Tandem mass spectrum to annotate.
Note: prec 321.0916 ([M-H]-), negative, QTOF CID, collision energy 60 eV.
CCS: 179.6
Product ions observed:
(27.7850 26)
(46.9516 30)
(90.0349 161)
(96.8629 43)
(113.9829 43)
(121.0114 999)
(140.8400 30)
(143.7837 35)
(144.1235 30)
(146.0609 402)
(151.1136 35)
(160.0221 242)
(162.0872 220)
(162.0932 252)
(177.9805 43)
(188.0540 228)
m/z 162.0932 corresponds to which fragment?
C10H12NO-
Loss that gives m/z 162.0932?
C5H5NO3S
Q: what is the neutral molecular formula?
C15H18N2O4S
Canonical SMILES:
Cc1cc(CS(=O)(=O)CC(=O)NC(C)c2ccccc2)no1
Common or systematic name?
2-[(5-methyl-1,2-oxazol-3-yl)methanesulfonyl]-N-(1-phenylethyl)acetamide
